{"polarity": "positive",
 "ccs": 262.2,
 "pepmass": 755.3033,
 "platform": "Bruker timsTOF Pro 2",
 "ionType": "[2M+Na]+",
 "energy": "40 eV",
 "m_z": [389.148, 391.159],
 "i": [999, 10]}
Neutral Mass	366.1580
Formula	C21H22N2O4
